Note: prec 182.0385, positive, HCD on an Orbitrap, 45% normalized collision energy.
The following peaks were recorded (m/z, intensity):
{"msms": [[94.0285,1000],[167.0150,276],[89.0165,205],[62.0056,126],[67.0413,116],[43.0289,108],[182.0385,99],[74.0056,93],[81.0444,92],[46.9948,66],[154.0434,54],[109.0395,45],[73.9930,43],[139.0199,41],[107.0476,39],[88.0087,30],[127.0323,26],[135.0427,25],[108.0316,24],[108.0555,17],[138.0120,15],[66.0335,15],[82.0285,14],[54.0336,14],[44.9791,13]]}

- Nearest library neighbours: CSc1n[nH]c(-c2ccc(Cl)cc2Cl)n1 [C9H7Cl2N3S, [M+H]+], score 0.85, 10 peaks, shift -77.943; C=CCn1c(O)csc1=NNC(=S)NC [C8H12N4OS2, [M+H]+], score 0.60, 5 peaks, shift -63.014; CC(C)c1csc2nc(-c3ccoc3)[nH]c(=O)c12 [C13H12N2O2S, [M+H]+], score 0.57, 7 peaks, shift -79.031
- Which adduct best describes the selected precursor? [M+H]+
- Neutral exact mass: 181.0310
- Formula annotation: C7H7N3OS
- Assigned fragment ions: 167.0150 C6H5N3OS+; 154.0434 C6H8N3S+; 46.9948 CH3S+
- SMILES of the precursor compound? [nH]1nc(SC)nc1-c1ccco1
